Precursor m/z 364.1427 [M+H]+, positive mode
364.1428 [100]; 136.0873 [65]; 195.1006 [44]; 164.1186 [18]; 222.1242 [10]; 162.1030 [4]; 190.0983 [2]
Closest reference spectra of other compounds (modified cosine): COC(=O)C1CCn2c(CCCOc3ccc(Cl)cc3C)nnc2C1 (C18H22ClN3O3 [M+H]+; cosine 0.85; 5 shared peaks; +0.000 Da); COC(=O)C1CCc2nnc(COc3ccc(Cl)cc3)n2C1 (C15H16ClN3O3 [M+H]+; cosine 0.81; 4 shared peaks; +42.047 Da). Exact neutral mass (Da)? 363.1350. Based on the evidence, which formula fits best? C18H22ClN3O3. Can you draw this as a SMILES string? COC(=O)C1CCc2nnc(CCCOc3ccc(Cl)cc3C)n2C1. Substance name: methyl 3-[3-(4-chloro-2-methylphenoxy)propyl]-5H,6H,7H,8H-[1,2,4]triazolo[4,3-a]pyridine-6-carboxylate. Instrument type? Bruker timsTOF Pro 2. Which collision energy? stepped 20/40/60 eV. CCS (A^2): 180.9.
